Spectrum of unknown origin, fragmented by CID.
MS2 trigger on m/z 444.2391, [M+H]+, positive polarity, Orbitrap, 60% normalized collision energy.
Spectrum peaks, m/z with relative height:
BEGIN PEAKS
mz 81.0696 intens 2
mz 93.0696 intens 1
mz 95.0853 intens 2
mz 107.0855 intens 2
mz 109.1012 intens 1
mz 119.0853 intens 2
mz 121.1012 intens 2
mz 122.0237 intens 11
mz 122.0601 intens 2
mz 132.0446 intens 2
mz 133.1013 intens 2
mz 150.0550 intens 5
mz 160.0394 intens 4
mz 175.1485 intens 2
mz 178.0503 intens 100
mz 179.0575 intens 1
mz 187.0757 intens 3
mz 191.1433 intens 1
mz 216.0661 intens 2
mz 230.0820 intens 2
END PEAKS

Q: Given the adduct [M+H]+, what is the neutral mass? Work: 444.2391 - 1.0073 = 443.2318 Da.
47 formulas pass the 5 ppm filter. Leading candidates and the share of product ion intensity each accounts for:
C22H34FNO7 -0.2 ppm, 92%
C18H33N7O4S +0.8 ppm, 98%
C25H33NO6 +2.3 ppm, 100%
C23H35F2NO3S +2.8 ppm, 97%
C23H30FN5O3 -3.3 ppm, 100%
Candidate C25H33NO6 preferred (+2.3 ppm, RDBE 10); candidates such as C23H30FN5O3 achieve the same coverage only with more heteroatom kinds.
Formulas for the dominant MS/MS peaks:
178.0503 C9H8NO3+, loss of C16H26O3
160.0394 C9H6NO2+, loss of C16H28O4
150.0550 C8H8NO2+, loss of C17H26O4
122.0237 C6H4NO2+, loss of C19H30O4
Explained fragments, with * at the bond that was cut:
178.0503 *Cc1c(O)cc2c(c1O*)CNC2=O
160.0394 *Cc1c(O)cc2c(c1*)CNC2=O
150.0550 *c1c(O)cc2c(c1*)CNC2=O
This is Stachyin A (C25H33NO6): C12(C)CC(OC(C)=O)C(O)C(C)(C)C1CCC(C)C21Cc2c(O)cc3c(c2O1)CNC3=O
Identify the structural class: Isoindoles and derivatives / Isoindoles
